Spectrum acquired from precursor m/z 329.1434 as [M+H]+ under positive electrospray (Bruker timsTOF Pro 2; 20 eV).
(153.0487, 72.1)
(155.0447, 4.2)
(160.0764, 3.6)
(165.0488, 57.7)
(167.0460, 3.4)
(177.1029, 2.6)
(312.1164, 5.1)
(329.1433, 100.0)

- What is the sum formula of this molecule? C17H20N4OS
- Exercise: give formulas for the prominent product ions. 312.1164 C17H18N3OS+, 165.0488 C8H9N2S+, 160.0764 C10H10NO+, 153.0487 C7H9N2S+
- In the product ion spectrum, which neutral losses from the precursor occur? H3N (ammonia) to 312.1164
- RDBE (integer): 10
- Can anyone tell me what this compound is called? 3-{2-[({2,6-dimethylimidazo[2,1-b][1,3]thiazol-5-yl}methyl)amino]ethyl}benzamide
- Predicted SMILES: Cc1cn2c(CNCCc3cccc(C(N)=O)c3)c(C)nc2s1
